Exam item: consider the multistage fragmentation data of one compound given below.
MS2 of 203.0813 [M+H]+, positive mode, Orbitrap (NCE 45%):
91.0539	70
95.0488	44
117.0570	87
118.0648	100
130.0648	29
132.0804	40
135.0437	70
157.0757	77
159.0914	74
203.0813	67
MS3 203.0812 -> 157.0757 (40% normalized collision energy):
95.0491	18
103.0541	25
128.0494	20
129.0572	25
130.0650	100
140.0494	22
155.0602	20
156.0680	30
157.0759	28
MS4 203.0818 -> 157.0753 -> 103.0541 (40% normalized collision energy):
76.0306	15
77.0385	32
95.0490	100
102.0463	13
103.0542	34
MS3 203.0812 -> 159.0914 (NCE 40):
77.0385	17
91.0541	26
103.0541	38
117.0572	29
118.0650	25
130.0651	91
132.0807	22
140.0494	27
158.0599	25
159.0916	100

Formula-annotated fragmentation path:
C11H11N2O2+ -(CH2O2)-> C10H9N2+ -(C2H2N2)-> C8H7+
C11H11N2O2+ -(CO2)-> C10H11N2+
1. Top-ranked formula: C11H10N2O2
2. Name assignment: 2-(3-methyl-1H-pyrazol-1-yl)benzoic acid
3. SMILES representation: Cc1ccn(-c2ccccc2C(=O)O)n1
